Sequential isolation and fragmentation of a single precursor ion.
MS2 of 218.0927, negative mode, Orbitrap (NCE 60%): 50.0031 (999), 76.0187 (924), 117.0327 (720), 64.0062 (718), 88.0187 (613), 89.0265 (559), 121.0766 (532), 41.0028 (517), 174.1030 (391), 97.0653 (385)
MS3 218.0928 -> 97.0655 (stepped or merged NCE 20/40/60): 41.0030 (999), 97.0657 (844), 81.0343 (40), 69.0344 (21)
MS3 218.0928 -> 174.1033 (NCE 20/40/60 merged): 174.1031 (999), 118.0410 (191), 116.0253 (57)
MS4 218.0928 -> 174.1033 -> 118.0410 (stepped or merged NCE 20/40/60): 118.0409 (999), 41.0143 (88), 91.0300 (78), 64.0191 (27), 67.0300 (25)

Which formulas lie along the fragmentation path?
C11H12N3O2- -(CO2)-> C10H12N3- -(C4H8)-> C6H4N3-
1. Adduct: [M-H]-
2. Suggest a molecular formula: C11H13N3O2
3. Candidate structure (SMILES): CCC(C)n1ncc2cc(C(=O)O)cnc21
4. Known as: 1-(butan-2-yl)-1H-pyrazolo[3,4-b]pyridine-5-carboxylic acid
